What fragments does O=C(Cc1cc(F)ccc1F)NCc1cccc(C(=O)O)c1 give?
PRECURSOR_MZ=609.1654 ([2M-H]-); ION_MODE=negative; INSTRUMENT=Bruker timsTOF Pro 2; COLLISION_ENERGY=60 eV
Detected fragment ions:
127.036,100 "C7H5F2-";134.042,65;149.038,13;240.083,17 "C15H11FNO-"
